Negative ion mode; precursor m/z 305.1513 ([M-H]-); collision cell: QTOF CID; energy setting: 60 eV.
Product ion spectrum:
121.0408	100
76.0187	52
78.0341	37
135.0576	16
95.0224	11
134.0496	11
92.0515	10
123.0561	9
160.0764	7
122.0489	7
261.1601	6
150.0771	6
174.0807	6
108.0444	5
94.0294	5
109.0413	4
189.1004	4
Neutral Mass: 306.1580
Precursor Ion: C16H21N2O4-
Fragments: 135.0576 C7H7N2O-, 134.0496 C7H6N2O-, 121.0408 C6H5N2O-, 78.0341 C5H4N-, 76.0187 C5H2N-
Formula: C16H22N2O4
Rdbe: 7
Groups: carboxylic acid, amide, pyridine
Smiles: CC(C)(CNC(=O)c1ccc(C(=O)O)cn1)C1CCCCO1
